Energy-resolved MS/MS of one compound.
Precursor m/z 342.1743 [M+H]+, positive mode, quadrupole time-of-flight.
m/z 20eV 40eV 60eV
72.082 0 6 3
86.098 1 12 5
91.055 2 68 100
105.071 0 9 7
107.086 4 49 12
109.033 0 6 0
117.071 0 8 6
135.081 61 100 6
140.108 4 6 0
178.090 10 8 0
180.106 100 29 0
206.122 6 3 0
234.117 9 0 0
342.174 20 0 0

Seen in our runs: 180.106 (C7H18NO2S+) tops the low-energy scan, 91.055 (C7H7+) tops the high-energy scan.
FRAGMENTS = 180.106 C7H18NO2S+; 135.081 C9H11O+; 107.086 C8H11+; 91.055 C7H7+; 86.098 C5H12N+
FORMULA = C17H27NO4S
SMILES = CCN(C(=O)C(C)Oc1ccc(C)cc1)C(C)CS(=O)(=O)CC
